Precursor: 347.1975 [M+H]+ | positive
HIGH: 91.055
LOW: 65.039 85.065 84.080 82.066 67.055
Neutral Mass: 346.1893
Candidate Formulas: C19H26N2O4 (+2.8 ppm), C14H24F2N6O2 (-7.7 ppm), C9H28Cl2N10 (+7.7 ppm), C10H25F3N8S (+7.9 ppm); 39 CHNOPSFCl formulas within 10 ppm
Formula: C19H26N2O4
Fragments: 91.055 C7H7+; 65.039 C5H5+
Smiles: O=C(NC1(C(=O)O)CCCN(Cc2ccccc2)C1)C1CCCCO1
Instrument: Bruker timsTOF Pro 2
Collision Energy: 60 eV
Ccs: 186.0
